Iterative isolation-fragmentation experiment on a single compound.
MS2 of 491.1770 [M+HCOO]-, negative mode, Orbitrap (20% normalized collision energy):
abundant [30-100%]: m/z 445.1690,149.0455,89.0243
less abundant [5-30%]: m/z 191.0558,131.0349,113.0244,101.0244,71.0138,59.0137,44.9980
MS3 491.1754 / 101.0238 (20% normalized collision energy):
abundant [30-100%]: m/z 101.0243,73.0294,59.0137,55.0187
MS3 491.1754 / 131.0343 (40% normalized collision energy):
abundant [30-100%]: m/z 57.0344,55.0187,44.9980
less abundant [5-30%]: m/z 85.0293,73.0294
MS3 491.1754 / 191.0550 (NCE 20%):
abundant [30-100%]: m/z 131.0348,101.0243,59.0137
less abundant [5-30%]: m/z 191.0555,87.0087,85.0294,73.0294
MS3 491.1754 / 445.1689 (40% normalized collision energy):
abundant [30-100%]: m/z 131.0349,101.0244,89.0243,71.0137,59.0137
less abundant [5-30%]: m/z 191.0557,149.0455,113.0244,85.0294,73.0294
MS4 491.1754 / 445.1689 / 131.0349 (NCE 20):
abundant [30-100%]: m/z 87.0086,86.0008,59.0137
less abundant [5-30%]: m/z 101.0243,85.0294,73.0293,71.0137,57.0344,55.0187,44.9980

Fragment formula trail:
C21H31O13-, minus C17H26O10 gives C4H5O3-
C21H31O13-, minus C16H24O9 gives C5H7O4-
C21H31O13-, minus C14H20O7 gives C7H11O6-
C21H31O13-, minus CH2O2 gives C20H29O11-, minus C15H22O7 gives C5H7O4-
{"formula": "C20H30O11", "class": "Organooxygen compounds / Carbohydrates and carbohydrate conjugates", "np_class": "Shikimates and Phenylpropanoids; Phenylethanoids (C6-C2)", "smiles": "COc1ccc(CCOC2OC(COC3OCC(O)C(O)C3O)C(O)C(O)C2O)cc1", "name": "2-(4-methoxyphenyl)ethyl 6-O-a-L-arabinopyranosyl-b-D-glucopyranoside"}
